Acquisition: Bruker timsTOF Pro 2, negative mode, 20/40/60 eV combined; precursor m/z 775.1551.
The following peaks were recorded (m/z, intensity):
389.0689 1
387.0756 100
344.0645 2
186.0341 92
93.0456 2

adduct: [2M-H]-
formula: C15H15F3N4O3S
smiles: CNS(=O)(=O)c1ccc(NC(=O)NCc2cccc(C(F)(F)F)c2)nc1
